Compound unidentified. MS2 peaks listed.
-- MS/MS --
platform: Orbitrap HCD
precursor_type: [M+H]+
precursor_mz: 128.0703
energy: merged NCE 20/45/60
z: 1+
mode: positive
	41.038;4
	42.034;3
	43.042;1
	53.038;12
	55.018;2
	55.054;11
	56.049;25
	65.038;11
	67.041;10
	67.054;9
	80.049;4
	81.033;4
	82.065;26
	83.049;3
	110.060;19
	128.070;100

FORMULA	C6H9NO2
SMILES	O=C(O)C12CC(CN1)C2
